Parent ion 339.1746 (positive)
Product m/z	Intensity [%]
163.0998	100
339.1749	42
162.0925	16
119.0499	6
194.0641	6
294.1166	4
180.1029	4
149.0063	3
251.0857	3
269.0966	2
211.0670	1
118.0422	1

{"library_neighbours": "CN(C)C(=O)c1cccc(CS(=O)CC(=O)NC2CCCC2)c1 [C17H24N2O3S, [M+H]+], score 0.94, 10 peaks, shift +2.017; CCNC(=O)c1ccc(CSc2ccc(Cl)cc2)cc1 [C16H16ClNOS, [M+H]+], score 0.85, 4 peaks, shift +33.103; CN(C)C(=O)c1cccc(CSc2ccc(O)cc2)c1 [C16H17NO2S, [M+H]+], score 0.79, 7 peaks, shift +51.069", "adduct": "[M+H]+", "candidate_formulas": "C17H26N2O3S (+2.7 ppm), C15H23FN6S (-4.6 ppm), C16H25F3O4 (-9.4 ppm); 43 CHNOPSFCl formulas within 10 ppm", "formula": "C17H26N2O3S", "groups": "amide, benzene ring", "smiles": "c1(CS(=O)CC(=O)NC(CC)CC)cccc(C(=O)N(C)C)c1", "name": "N,N-dimethyl-3-({[(pentan-3-yl)carbamoyl]methanesulfinyl}methyl)benzamide", "instrument": "Bruker timsTOF Pro 2", "collision_energy": "20 eV", "ccs": "175.4"}
